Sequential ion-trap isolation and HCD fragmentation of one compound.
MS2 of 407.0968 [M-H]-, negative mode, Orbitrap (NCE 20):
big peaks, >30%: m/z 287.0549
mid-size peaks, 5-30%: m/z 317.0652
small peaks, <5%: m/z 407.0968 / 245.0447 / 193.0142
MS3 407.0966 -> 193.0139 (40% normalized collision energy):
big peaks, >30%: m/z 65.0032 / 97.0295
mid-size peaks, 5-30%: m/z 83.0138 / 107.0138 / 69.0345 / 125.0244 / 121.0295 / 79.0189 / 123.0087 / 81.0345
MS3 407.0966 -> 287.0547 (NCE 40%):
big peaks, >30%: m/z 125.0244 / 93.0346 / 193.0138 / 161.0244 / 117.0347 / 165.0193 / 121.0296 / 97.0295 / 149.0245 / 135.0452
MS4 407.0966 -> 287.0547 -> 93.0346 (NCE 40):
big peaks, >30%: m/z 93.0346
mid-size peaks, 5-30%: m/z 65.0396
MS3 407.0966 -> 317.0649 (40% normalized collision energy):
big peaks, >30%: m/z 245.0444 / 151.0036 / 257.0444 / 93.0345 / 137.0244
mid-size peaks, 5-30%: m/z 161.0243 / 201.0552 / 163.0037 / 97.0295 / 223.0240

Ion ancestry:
C19H19O10- -(C10H14O5)-> C9H5O5-
C19H19O10- -(C4H8O4)-> C15H11O6- -(C9H6O5)-> C6H5O-
C19H19O10- -(C3H6O3)-> C16H13O7-
1. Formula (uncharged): C19H20O10
2. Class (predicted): Organic oxygen compounds > Organooxygen compounds > Carbohydrates and carbohydrate conjugates
3. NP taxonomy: Polyketides; Phloroglucinols
4. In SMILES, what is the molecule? O=C(c1ccc(O)cc1)c1c(O)cc(O)c(C2OC(CO)C(O)C(O)C2O)c1O
5. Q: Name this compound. Iriflophenone 3-C-glucoside
